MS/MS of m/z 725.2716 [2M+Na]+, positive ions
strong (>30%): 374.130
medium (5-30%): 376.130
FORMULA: C20H21N3OS
PRECURSOR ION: C40H42N6NaO2S2+
INSTRUMENT: Bruker timsTOF Pro 2
COLLISION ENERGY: 20/40/60 eV combined
CCS: 259.9
